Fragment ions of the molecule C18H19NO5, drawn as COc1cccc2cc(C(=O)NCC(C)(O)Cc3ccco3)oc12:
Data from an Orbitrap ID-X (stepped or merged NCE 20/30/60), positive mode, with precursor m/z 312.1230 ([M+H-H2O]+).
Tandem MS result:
small (≤ 5 %):
117.0332 [C8H5O+] 244.0973 [C14H14NO3+]
medium (5–30 %):
81.0332 [C5H5O+] 91.0538 [C7H7+] 93.0695 [C7H9+] 95.0487 [C6H7O+] 119.0489 [C8H7O+] 204.0656 [C11H10NO3+] 312.1239 [C18H18NO4+]
large (> 30 %):
121.0645 [C8H9O+] 175.0389 [C10H7O3+]
